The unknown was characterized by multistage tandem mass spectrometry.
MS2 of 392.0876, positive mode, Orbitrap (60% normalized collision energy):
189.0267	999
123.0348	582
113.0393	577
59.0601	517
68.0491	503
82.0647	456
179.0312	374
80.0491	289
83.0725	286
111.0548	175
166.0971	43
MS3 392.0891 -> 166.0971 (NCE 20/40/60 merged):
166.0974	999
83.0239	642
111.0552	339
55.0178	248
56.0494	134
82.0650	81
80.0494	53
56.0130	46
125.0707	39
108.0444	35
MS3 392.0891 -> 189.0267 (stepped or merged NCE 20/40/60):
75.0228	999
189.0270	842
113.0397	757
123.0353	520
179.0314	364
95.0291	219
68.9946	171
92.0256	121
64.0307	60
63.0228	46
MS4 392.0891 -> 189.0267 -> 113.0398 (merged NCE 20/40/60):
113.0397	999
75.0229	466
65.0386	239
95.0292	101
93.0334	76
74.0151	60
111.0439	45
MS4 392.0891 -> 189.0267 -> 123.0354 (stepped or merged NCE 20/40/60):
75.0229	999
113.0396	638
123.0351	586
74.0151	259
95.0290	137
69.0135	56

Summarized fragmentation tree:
C15H17F3N3O4S+ -(C7H5F3O3S)-> C8H12N3O+
adduct	[M+H]+
formula	C15H16F3N3O4S
smiles	Cc1noc(C2CCCN(S(=O)(=O)c3ccc(OC(F)(F)F)cc3)C2)n1
name	3-(3-methyl-1,2,4-oxadiazol-5-yl)-1-[4-(trifluoromethoxy)benzenesulfonyl]piperidine
